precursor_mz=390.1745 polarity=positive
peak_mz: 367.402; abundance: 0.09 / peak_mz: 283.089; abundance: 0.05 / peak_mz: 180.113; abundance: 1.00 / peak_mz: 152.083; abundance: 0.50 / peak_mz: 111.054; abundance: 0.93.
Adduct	[M+H]+
Candidate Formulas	C14H33ClN3O3PS (+0.9 ppm), C19H21F2N5O2 (+2.3 ppm), C19H30ClFNO2P (-3.7 ppm), C18H31NO4S2 (-5.7 ppm), C17H31Cl2F2NO2 (-7.1 ppm); 90 CHNOPSFCl formulas within 10 ppm
Formula	C19H21F2N5O2
Fragments	180.113 C9H14N3O+, 111.054 C5H7N2O+
Smiles	COc1cc(N2CCN(C3CCN(c4c(F)cccc4F)C3=O)CC2)ncn1
Instrument	Bruker timsTOF Pro 2
Collision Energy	40 eV
Ccs	260.2
